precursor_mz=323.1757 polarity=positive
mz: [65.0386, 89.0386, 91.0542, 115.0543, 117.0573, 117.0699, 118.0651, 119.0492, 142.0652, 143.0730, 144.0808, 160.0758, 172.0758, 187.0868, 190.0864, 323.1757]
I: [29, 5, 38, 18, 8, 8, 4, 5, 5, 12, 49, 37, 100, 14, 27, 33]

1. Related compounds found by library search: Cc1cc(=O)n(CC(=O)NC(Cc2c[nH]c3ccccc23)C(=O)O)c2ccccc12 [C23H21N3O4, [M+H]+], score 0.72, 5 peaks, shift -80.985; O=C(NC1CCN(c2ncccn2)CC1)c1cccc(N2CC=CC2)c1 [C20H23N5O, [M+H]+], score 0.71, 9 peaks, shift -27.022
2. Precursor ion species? [M+H]+
3. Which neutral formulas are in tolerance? C20H22N2O2 (+0.9 ppm), C10H20F2N8O2 (+2.2 ppm), C17H23FN2O3 (-2.6 ppm), C10H23FN8OS (-4.8 ppm), C15H22F4N2O (+5.0 ppm); 16 CHNOPSFCl formulas within 5 ppm
4. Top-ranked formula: C20H22N2O2
5. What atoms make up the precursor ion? C20H23N2O2+
6. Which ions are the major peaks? 172.0758 C11H10NO+; 160.0758 C10H10NO+; 144.0808 C10H10N+; 91.0542 C7H7+; 65.0386 C5H5+
7. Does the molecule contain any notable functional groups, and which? secondary amine; benzene ring; pyridine
8. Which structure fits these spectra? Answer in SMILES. Cc1ccc2[nH]c(CNCCCOc3ccccc3)cc(=O)c2c1
9. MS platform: Orbitrap ID-X, MSn scans merged into one pseudo-MS2
10. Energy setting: stepped or merged NCE 20/40/45/60
